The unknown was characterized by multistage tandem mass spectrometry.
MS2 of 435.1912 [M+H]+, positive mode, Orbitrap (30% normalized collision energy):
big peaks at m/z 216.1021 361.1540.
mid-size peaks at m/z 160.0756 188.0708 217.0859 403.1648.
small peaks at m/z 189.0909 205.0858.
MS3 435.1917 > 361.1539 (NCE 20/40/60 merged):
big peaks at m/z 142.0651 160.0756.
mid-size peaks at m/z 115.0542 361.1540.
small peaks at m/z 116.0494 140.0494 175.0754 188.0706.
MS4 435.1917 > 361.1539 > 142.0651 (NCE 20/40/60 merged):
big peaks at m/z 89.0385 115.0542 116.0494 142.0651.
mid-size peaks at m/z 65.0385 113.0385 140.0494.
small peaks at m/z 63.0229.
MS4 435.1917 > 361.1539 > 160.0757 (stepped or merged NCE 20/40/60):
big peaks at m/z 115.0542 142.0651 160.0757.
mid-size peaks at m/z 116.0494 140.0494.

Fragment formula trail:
C25H27N2O5+ -(C3H6O2)-> C22H21N2O3+ -(C12H13NO3)-> C10H8N+
C25H27N2O5+ -(C3H6O2)-> C22H21N2O3+ -(C12H11NO2)-> C10H10NO+
Candidate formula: C25H26N2O5. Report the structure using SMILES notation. COC(=O)CC1c2cc(OC)c(OC)cc2CCN1C(=O)c1cc(C)c2ccccc2n1.
